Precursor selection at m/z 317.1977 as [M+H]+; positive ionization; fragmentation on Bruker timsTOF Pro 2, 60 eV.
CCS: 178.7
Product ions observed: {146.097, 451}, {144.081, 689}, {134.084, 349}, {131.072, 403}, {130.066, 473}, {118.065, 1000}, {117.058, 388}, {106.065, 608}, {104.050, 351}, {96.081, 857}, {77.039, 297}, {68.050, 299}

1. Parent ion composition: C17H25N4O2+
2. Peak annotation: 144.081 C10H10N+, 130.066 C9H8N+, 118.065 C8H8N+, 106.065 C7H8N+, 96.081 C6H10N+
3. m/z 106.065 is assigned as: C7H8N+
4. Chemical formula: C17H24N4O2
5. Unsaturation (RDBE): 8
6. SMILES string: CC(C(=O)NC(=O)NC1CC1)N1CCC(Nc2ccccc2)C1
7. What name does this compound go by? 3-cyclopropyl-1-{2-[3-(phenylamino)pyrrolidin-1-yl]propanoyl}urea
